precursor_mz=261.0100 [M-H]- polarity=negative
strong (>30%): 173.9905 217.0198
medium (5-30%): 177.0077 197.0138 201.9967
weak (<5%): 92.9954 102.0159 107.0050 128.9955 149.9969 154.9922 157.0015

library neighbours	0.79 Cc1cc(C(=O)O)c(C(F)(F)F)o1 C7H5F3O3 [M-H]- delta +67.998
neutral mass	262.0177
formula	C7H4F6N2O2
fragments	217.0198 C6H3F6N2-; 197.0138 C6H2F5N2-; 177.0077 C6HF4N2-
groups	carboxylic acid, pyrazole, trifluoromethyl
smiles	Cn1nc(C(F)(F)F)c(C(=O)O)c1C(F)(F)F
name	1-methyl-3,5-bis(trifluoromethyl)-1H-pyrazole-4-carboxylic acid
instrument	Orbitrap ID-X, MSn scans merged into one pseudo-MS2
collision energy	merged NCE 15/20/40/60
